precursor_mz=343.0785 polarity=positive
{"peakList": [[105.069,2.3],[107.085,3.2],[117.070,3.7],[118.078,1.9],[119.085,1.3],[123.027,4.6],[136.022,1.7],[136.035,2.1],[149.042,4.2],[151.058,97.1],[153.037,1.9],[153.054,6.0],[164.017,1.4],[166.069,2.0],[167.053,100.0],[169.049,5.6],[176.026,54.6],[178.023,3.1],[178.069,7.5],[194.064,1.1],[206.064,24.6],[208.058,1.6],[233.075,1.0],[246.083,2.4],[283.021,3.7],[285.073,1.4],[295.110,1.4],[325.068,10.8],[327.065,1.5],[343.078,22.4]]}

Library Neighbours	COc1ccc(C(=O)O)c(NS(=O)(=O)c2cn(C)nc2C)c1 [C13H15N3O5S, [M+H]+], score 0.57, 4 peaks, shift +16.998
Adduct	[M+H]+
Formula	C14H18N2O4S2
Fragments	325.068 C14H17N2O3S2+, 167.053 C9H11OS+, 151.058 C9H11S+, 149.042 C9H9S+, 123.027 C7H7S+
Neutral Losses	H2O (water) to 325.068
Rdbe	7
Groups	sulfone, benzene ring
Smiles	CC(C)c1ccc(S(=O)Cc2nc(CS(C)(=O)=O)no2)cc1
Name	3-(methanesulfonylmethyl)-5-{[4-(propan-2-yl)benzenesulfinyl]methyl}-1,2,4-oxadiazole
Instrument	Bruker timsTOF Pro 2
Collision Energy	20 eV
Ccs	172.9
